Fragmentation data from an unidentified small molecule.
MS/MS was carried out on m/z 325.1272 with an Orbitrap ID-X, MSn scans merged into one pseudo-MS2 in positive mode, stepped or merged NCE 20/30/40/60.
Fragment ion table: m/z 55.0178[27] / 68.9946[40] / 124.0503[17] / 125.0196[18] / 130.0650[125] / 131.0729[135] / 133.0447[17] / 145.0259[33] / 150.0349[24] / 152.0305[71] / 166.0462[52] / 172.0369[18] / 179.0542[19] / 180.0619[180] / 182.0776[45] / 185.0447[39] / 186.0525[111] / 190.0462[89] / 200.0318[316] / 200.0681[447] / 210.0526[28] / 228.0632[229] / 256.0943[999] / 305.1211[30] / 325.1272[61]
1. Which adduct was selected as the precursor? [M+H]+
2. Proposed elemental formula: C15H15F3N4O
3. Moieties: amide, benzene ring, trifluoromethyl
4. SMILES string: c1cnnn1CCC(=O)N1CCCc2cc(C(F)(F)F)ccc21
